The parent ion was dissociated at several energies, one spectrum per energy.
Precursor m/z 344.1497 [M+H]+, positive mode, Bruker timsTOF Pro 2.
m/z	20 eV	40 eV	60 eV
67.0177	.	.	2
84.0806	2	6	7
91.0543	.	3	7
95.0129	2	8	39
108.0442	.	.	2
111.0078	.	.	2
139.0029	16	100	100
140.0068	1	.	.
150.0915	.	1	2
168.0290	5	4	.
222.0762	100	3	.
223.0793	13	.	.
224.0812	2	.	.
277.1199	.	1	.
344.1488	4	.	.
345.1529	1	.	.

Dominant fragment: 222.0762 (C11H12NO4+) at low energy, 139.0029 (C6H3O4+) at high energy.
Neutral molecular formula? C19H21NO5
Suggested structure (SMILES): OC(=O)c1ccc(C(=O)N2CCC(Oc3c(C)cccc3C)CC2)o1
Annotated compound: 5-[4-(2,6-dimethylphenoxy)piperidine-1-carbonyl]furan-2-carboxylic acid
